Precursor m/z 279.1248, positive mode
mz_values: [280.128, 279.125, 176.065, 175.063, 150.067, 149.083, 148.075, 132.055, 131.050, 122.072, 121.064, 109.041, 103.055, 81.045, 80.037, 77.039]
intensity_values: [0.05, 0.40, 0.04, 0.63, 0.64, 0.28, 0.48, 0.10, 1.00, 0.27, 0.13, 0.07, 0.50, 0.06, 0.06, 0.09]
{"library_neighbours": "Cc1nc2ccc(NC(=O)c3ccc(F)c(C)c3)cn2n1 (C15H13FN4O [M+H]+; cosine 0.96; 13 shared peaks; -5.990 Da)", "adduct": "[M+H]+", "neutral_mass": "278.1168", "formula": "C16H14N4O", "fragments": "175.063 C8H7N4O+, 149.083 C7H9N4+, 148.075 C9H10NO+, 131.050 C9H7O+, 103.055 C8H7+, 77.039 C6H5+", "name": "4-ethenyl-N-{2-methyl-[1,2,4]triazolo[1,5-a]pyridin-6-yl}benzamide", "smiles": "C=Cc1ccc(C(=O)Nc2ccc3nc(C)nn3c2)cc1", "instrument": "Bruker timsTOF Pro 2", "collision_energy": "40 eV", "ccs": "169.9"}
